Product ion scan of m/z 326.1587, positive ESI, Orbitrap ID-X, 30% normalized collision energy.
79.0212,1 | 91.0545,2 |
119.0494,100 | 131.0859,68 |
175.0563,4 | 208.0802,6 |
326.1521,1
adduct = [M+H]+
formula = C20H23NOS
rdbe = 10
groups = amide; thioether; benzene ring
smiles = Cc1ccccc1C(=O)N1CCSC(c2ccccc2C)CC1
